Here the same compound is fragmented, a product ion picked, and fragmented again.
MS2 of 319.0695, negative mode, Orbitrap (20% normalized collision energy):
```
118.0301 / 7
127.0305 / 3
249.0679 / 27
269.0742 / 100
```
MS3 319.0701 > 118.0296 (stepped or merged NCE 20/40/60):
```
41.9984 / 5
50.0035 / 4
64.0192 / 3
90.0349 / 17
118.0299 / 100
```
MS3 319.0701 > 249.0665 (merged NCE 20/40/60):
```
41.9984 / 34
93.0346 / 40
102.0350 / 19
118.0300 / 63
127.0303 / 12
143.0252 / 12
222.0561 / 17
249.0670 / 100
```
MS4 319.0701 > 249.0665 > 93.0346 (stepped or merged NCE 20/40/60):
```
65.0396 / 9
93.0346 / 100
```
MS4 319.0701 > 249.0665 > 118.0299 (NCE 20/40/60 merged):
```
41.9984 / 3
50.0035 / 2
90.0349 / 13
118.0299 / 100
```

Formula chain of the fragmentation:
C16H10F3N2O2- -(C9H6F3NO)-> C7H4NO-
C16H10F3N2O2- -(CHF3)-> C15H9N2O2- -(C9H4N2O)-> C6H5O-
C16H10F3N2O2- -(CHF3)-> C15H9N2O2- -(C8H5NO)-> C7H4NO-
- Adduct: [M-H]-
- What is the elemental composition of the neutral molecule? C16H11F3N2O2
- Structure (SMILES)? N#Cc1ccc(CNC(=O)c2ccccc2OC(F)F)c(F)c1
